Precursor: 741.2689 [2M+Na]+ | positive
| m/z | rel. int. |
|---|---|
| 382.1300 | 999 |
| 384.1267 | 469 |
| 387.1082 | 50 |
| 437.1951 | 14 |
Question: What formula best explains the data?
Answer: C19H22ClN3O2
Question: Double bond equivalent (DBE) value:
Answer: 10
Question: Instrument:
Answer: Bruker timsTOF Pro 2
Question: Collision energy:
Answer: 40 eV
Question: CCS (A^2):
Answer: 266.8
